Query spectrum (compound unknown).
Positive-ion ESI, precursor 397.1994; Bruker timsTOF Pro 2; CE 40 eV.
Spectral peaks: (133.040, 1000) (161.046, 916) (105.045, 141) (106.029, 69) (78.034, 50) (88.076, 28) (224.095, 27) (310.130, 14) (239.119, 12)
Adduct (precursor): [M+H]+. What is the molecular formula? C20H24N6O3. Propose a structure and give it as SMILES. COc1ccc(C(CNC(=O)c2cnc3c(c2)nnn3C)N2CCOCC2)cc1.
